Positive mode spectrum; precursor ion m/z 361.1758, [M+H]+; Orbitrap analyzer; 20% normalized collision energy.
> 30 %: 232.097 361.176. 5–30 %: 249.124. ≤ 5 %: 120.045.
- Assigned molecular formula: C19H24N2O5
- Assign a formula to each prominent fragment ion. 249.124 C13H17N2O3+; 232.097 C13H14NO3+
- SMILES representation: O=C(O)C1CCN(C(=O)c2ccc(NC(=O)C3CCCOC3)cc2)CC1
- Name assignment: 1-[4-(oxane-3-amido)benzoyl]piperidine-4-carboxylic acid
